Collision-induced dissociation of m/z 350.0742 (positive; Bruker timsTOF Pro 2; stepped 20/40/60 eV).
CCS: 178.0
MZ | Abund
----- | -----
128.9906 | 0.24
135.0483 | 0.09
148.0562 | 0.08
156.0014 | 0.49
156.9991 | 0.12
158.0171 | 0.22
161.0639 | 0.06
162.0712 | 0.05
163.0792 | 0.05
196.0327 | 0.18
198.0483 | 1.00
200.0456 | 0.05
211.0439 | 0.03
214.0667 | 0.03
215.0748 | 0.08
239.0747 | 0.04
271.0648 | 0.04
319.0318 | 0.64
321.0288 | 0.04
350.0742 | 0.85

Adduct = [M+H]+
Formula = C13H17ClFN3O3S
Fragments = 319.0318 C12H13ClFN2O3S+; 198.0483 C10H10ClFN+; 158.0171 C7H6ClFN+; 156.0014 C7H4ClFN+; 128.9906 C6H3ClF+
Smiles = CNS(=O)(=O)CC(=O)NC1CCN(c2ccc(F)c(Cl)c2)C1
